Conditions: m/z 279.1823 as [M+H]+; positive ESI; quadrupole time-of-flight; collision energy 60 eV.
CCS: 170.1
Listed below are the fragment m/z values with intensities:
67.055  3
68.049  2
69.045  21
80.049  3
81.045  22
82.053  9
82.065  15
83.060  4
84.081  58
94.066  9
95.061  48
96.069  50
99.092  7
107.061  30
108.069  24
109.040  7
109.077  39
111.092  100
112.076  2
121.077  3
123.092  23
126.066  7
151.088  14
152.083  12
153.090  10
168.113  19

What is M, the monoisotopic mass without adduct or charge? 278.1743. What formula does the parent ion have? C14H23N4O2+. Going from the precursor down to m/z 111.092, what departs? C8H12N2O2. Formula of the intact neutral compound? C14H22N4O2. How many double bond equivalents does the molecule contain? 6. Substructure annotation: amide; lactam; imidazole. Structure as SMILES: CC(C)c1nccn1CC(=O)NC1CCCCNC1=O.
